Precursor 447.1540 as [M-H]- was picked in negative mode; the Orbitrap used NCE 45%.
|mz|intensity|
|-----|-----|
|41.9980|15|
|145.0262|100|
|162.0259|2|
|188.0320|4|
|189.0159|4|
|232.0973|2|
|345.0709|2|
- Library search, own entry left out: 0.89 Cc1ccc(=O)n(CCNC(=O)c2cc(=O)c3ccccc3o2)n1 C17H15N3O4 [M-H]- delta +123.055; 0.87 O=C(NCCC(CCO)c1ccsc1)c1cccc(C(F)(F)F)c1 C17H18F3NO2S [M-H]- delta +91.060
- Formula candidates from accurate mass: C19H29ClN2O8 (+0.1 ppm), C23H23F3N2O4 (+0.6 ppm), C19H22F2N8OS (+1.7 ppm), C11H27ClFN10O4P (-3.2 ppm); 124 CHNOPSFCl formulas within 5 ppm
- So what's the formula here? C23H23F3N2O4
- Is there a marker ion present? 41.9980 = cyanate
- Proposed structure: CC1(C(=O)NCc2ccc3c(c2)OCO3)CCN(C(=O)c2ccccc2C(F)(F)F)CC1
- State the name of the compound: N-[(2H-1,3-BENZODIOXOL-5-YL)METHYL]-4-METHYL-1-[2-(TRIFLUOROMETHYL)BENZOYL]PIPERIDINE-4-CARBOXAMIDE
